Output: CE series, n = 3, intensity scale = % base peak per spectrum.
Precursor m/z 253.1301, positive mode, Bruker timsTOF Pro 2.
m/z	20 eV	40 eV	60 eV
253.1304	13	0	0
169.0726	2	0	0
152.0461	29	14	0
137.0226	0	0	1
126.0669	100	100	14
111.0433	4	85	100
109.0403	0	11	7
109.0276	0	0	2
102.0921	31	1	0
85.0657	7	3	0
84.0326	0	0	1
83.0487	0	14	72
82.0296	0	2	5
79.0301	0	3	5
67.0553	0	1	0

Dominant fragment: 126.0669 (C5H8N3O+) at low energy, 111.0433 (C6H7O2+) at high energy.
1. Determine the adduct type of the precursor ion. [M+H]+
2. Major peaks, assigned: 152.0461 C6H6N3O2+; 126.0669 C5H8N3O+; 111.0433 C6H7O2+; 109.0403 C5H5N2O+; 102.0921 C5H12NO+; 83.0487 C5H7O+
3. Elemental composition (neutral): C11H16N4O3
4. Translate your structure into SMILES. COc1cncnc1NC(=O)NCC1CCCO1
